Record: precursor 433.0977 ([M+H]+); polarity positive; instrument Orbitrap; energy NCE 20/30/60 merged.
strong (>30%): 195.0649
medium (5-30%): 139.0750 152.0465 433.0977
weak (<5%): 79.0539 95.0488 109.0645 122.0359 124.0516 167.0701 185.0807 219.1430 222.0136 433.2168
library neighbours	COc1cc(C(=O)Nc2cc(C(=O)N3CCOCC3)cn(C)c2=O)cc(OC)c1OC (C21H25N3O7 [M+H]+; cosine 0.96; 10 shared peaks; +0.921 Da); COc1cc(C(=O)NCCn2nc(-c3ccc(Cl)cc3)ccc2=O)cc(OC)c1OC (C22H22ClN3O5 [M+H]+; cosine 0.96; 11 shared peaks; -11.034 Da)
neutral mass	432.0911
candidate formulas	C21H21ClN2O4S (-1.5 ppm), C15H24F3N2O3PS2 (-3.2 ppm), C17H14ClF5N6 (+3.6 ppm), C22H17ClN6S (-4.6 ppm); 149 CHNOPSFCl formulas within 5 ppm
formula	C21H21ClN2O4S
fragments	195.0649 C10H11O4+, 139.0750 C8H11O2+, 79.0539 C6H7+
smiles	COc1cc(C(=O)NCCc2csc(-c3ccc(Cl)cc3)n2)cc(OC)c1OC
